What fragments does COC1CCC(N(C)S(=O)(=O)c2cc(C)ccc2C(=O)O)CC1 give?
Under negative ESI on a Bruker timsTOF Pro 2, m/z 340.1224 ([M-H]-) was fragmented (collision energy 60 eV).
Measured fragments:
• [120.082] 1.00
• [91.055] 0.79
• [63.962] 0.70
• [155.017] 0.67
• [64.970] 0.61
• [93.997] 0.60
• [107.050] 0.40
• [184.044] 0.38
Ion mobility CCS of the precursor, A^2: 180.8
